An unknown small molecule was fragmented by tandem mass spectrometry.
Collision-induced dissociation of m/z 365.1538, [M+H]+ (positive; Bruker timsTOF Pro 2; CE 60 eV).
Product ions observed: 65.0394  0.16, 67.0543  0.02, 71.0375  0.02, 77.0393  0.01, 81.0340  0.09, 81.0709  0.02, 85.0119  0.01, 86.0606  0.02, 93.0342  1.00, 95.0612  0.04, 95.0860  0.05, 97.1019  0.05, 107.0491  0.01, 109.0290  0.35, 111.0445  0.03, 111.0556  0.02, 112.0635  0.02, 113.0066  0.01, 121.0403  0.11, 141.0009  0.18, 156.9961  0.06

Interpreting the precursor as [M+H]+ gives M = 365.1538 - 1.0073, i.e. 364.1465 Da.
Tolerance 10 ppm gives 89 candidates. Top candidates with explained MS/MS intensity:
C11H24N8O2S2 +0.4 ppm, 100%
C15H25FN2O5S -0.8 ppm, 100%
C13H19F3N6O3 -1.5 ppm, 100%
C18H24N2O4S +2.3 ppm, 100%
Tie-break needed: C18H24N2O4S = C11H24N8O2S2 on fragment coverage. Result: C18H24N2O4S (+2.3 ppm, RDBE 8).
Given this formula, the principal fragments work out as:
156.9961 C6H5O3S+, loss of C12H20N2O
141.0009 C6H5O2S+, loss of C12H20N2O2
93.0342 C6H5O+, loss of C12H20N2O3S
81.0340 C5H5O+, loss of C13H20N2O3S
65.0394 C5H5+, loss of C13H20N2O4S
Answer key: 4-(cyclohexylmethoxy)-N-(3,4-dimethyl-1,2-oxazol-5-yl)benzene-1-sulfonamide (C18H24N2O4S); SMILES Cc1noc(NS(=O)(=O)c2ccc(OCC3CCCCC3)cc2)c1C
